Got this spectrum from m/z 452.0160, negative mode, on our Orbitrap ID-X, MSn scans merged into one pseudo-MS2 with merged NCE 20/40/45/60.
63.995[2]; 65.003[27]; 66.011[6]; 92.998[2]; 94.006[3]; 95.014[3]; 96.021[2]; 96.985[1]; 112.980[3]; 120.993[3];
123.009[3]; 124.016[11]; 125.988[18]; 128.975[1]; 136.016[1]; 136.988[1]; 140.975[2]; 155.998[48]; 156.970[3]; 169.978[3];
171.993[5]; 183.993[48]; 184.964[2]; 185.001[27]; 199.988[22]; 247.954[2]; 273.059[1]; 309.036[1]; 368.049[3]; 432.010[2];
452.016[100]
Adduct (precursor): [M-H]-. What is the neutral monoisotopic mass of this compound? 453.0249. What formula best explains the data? C20H14ClF2NO5S. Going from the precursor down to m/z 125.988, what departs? C14H10F2NO4S. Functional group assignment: ester, phenol, methoxy, aniline nitrogen, sulfonamide, benzene ring, aryl fluoride. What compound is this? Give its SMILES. COC(=O)c1cc(Cl)c(O)c(S(=O)(=O)Nc2cc(-c3ccccc3)c(F)cc2F)c1.
